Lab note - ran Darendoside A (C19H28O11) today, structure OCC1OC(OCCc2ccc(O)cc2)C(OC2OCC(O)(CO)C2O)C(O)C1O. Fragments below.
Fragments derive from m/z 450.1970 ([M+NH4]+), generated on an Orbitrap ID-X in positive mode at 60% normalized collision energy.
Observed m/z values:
abundant [over 30%] | 57.033 [C3H5O+] 69.033 [C4H5O+] 85.028 [C4H5O2+] 87.044 [C4H7O2+] 97.028 [C5H5O2+]
less abundant [5 to 30%] | 43.018 [C2H3O+] 45.033 [C2H5O+] 59.049 [C3H7O+] 81.033 [C5H5O+] 115.039 [C5H7O3+] 117.070 [C9H9+] 121.065 [C8H9O+] 145.065 [C10H9O+] 163.075 [C10H11O2+] 175.075 [C11H11O2+]
low abundance [up to 5%] | 135.081 [C9H11O+]
